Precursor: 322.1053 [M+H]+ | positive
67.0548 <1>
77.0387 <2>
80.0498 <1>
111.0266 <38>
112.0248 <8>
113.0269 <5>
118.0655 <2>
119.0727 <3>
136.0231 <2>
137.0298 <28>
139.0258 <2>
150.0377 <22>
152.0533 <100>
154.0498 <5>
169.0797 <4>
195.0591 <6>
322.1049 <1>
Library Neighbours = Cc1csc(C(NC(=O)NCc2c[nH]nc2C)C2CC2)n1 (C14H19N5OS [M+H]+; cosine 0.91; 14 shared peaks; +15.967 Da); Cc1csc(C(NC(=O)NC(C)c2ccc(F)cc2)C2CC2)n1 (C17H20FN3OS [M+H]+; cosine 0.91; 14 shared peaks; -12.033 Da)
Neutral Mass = 321.0970
Candidate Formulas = C9H18F3N3O4S (+3.2 ppm), C15H19N3OS2 (+3.3 ppm), C14H21ClFNO2S (+4.6 ppm), C23H12FN (+8.2 ppm); 63 CHNOPSFCl formulas within 10 ppm
Formula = C15H19N3OS2
Fragments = 195.0591 C9H11N2OS+, 152.0533 C8H10NS+, 150.0377 C8H8NS+, 137.0298 C7H7NS+, 111.0266 C6H7S+
Smiles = Cc1csc(C(NC(=O)NCc2sccc2C)C2CC2)n1
Name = 3-[cyclopropyl(4-methyl-1,3-thiazol-2-yl)methyl]-1-[(3-methylthiophen-2-yl)methyl]urea
Instrument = Bruker timsTOF Pro 2
Collision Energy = 20/40/60 eV combined
Ccs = 172.3
